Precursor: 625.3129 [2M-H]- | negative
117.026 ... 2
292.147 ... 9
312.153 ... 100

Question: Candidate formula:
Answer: C15H21F2N3O2
Question: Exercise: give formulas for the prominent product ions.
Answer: 312.153 C15H20F2N3O2-; 292.147 C15H19FN3O2-
Question: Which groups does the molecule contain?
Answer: amide; pyrazole
Question: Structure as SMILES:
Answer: O=C(NC1CCOC2(CCCCC2)C1)c1cc(C(F)F)[nH]n1
Question: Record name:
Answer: 5-(difluoromethyl)-N-{1-oxaspiro[5.5]undecan-4-yl}-1H-pyrazole-3-carboxamide
Question: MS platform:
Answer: Bruker timsTOF Pro 2
Question: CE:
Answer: stepped 20/40/60 eV
Question: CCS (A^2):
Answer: 251.4
